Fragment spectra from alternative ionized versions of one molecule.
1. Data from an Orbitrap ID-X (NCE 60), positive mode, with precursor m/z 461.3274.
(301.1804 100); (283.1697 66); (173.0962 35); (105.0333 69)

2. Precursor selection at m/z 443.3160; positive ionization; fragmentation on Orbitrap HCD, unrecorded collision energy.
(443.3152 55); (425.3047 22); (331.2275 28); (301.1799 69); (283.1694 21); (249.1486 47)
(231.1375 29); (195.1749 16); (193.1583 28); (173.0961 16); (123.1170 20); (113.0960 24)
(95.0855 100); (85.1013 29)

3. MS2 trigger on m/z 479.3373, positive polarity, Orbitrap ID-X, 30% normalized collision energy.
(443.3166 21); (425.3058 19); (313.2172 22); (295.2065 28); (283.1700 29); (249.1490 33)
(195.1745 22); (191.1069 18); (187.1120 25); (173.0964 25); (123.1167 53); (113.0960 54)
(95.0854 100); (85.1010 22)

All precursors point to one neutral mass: 478.3307 from 461.3274 as [M+H-H2O]+, 478.3299 from 443.3160 as [M+H-2H2O]+, 478.3300 from 479.3373 as [M+H]+.
Elemental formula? C28H46O6. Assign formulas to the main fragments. from the [M+H-H2O]+ precursor, 301.1804 C19H25O3+, 283.1697 C19H23O2+, 173.0962 C12H13O+, 105.0333 C7H5O+. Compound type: Steroids and steroid derivatives / Bile acids, alcohols and derivatives. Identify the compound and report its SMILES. CC(C)C(C)CC(O)C(C)(O)C1CCC2(O)C3=CC(=O)C4CC(O)C(O)CC4(C)C3CCC12C. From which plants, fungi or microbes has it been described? Polyporus umbellatus.
